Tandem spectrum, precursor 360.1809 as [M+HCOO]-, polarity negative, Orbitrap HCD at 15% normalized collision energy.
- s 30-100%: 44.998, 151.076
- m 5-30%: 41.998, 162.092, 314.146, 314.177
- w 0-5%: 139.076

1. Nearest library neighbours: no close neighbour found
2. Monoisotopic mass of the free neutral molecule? 315.1834
3. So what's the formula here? C19H25NO3
4. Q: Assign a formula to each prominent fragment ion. 314.177 C19H24NO3-; 162.092 C10H12NO-; 151.076 C9H11O2-; 41.998 CNO-
5. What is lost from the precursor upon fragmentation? CH2O2 (formic acid from the adduct) to 314.177
6. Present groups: amide; alcohol; benzene ring; furan
7. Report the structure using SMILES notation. CCC(C(=O)NCCC(O)c1cc(C)oc1C)c1ccccc1
